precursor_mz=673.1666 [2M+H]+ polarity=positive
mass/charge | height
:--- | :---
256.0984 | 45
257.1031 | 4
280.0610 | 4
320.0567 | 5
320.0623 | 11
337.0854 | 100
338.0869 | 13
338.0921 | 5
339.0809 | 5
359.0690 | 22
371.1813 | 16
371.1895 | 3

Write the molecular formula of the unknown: C15H16N2O5S. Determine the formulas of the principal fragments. 337.0854 C15H17N2O5S+; 256.0984 C15H14NO3+. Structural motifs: amide, methoxy, sulfonamide, benzene ring. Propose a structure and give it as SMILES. COCC(=O)Nc1ccc(Oc2ccc(S(N)(=O)=O)cc2)cc1. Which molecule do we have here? 2-methoxy-N-[4-(4-sulfamoylphenoxy)phenyl]acetamide. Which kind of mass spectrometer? Bruker timsTOF Pro 2. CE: stepped 20/40/60 eV. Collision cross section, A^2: 257.2.
